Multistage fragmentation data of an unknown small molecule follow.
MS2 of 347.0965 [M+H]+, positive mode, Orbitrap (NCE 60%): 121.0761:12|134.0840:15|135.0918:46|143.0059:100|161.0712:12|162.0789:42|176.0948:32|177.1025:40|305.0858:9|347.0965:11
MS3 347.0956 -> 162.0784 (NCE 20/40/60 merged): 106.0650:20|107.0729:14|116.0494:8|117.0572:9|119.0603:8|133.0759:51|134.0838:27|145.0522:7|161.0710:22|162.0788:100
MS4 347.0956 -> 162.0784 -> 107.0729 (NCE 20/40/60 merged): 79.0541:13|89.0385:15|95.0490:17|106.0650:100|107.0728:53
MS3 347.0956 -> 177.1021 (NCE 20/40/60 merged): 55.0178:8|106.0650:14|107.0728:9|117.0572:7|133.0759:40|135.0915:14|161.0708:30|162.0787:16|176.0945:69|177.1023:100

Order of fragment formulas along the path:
C18H17ClFN2O2+ -(C9H7ClFO)-> C9H10N2O+ -(C2HNO)-> C7H9N+
C18H17ClFN2O2+ -(C8H4ClFO)-> C10H13N2O+
Formula	C18H16ClFN2O2
Name	2-(2-CHLORO-6-FLUOROPHENYL)-N-(1-METHYL-2-OXO-1,2,3,4-TETRAHYDROQUINOLIN-6-YL)ACETAMIDE
Smiles	C(=O)(Cc1c(F)cccc1Cl)Nc1ccc2c(c1)CCC(=O)N2C
